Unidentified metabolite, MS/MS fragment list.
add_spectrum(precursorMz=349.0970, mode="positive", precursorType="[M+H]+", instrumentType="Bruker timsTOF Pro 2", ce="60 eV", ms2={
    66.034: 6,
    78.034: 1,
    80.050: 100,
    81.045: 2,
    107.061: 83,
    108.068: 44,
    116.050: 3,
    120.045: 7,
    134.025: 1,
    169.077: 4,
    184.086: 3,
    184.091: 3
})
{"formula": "C15H16N4O4S", "smiles": "Cc1cnc(Cn2c(=O)oc3cc(S(=O)(=O)N(C)C)ccc32)cn1"}
